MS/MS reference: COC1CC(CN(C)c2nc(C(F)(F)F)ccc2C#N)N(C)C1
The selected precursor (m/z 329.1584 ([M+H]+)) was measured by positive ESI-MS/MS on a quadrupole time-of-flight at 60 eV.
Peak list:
68.0502 <8>
77.0395 <11>
79.0548 <12>
80.0503 <44>
81.0580 <55>
82.0657 <31>
84.0455 <7>
84.0817 <31>
85.0655 <12>
94.0658 <44>
96.0814 <100>
98.0606 <11>
100.0761 <17>
113.0843 <7>
128.1077 <40>
171.0165 <13>
CCS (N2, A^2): 166.0
